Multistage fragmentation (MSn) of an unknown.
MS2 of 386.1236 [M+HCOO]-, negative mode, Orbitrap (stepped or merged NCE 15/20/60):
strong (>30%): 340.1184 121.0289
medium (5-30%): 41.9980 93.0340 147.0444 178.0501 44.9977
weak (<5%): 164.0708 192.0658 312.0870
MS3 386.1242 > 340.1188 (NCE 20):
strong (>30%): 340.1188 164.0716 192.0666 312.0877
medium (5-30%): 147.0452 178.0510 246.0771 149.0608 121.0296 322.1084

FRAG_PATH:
C20H20NO7- -(CH2O2)-> C19H18NO5-
{"formula": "C19H19NO5", "smiles": "COC(=O)c1ccc(C(=O)NCC2(O)CCOc3ccccc32)cc1"}
